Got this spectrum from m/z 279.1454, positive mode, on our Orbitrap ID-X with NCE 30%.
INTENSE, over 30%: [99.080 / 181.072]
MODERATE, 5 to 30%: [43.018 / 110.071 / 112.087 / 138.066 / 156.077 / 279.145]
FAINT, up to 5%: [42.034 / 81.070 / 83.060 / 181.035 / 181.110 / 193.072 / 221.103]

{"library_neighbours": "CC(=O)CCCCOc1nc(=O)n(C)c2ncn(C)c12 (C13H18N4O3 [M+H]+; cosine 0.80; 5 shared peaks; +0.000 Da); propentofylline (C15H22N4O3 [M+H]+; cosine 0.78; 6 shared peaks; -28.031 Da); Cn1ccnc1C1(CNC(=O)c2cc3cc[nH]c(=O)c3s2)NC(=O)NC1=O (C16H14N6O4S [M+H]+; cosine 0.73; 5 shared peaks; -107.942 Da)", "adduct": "[M+H]+", "neutral_mass": "278.1379", "formula": "C13H18N4O3", "fragments": "181.072 C7H9N4O2+, 99.080 C6H11O+, 43.018 C2H3O+", "groups": "ketone; imidazole; pyrimidine", "smiles": "CC(=O)CCCCn1c(=O)c2c(ncn2C)n(C)c1=O", "name": "pentoxifylline"}
